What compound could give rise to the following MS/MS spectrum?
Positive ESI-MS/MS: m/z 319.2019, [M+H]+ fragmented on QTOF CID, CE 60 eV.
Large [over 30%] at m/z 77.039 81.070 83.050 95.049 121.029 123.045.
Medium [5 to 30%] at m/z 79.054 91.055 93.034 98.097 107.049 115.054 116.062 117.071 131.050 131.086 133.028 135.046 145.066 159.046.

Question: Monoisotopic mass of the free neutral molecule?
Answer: 318.1943
Question: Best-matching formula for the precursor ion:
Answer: C18H27N2O3+
Question: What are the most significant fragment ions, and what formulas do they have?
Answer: 121.029 C7H5O2+; 95.049 C6H7O+; 83.050 C5H7O+
Question: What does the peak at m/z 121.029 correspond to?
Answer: C7H5O2+
Question: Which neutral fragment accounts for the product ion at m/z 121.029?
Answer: C11H22N2O
Question: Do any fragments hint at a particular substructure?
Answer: 77.039 = phenyl
Question: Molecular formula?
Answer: C18H26N2O3
Question: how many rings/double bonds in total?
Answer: 7
Question: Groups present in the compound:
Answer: amide; primary amine; benzene ring
Question: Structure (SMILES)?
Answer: NC1CCC(NC(=O)c2ccccc2OCC2CCCO2)CC1
